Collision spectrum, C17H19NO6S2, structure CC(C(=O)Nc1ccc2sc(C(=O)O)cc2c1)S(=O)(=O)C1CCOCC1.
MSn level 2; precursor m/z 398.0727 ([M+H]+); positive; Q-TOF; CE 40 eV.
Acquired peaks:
mass/charge | 85.0656 | 148.0218 | 150.0376 | 176.0166 | 178.0086 | 191.0162 | 193.0195 | 194.0270 | 205.0322 | 232.0430 | 248.0377 | 249.0453
Height | 20 | 23 | 34 | 52 | 13 | 14 | 100 | 71 | 96 | 29 | 21 | 41
assignment | C5H9O+ | C8H6NS+ | C8H8NS+ | C9H6NOS+ | C9H6O2S+ | - | C9H7NO2S+ | C9H8NO2S+ | - | C12H10NO2S+ | C12H10NO3S+ | -
Collision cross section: 196.9
